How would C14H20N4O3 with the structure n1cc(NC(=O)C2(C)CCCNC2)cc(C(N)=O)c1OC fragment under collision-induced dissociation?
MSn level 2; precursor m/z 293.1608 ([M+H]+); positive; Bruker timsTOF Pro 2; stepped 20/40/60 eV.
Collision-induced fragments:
m/e          Rel. Int.
=========================
70.065       13
98.097       100
108.033      2
126.092      25
151.051      7
168.077      13
258.123      5
275.151      2
293.161      47
Collision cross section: 178.5
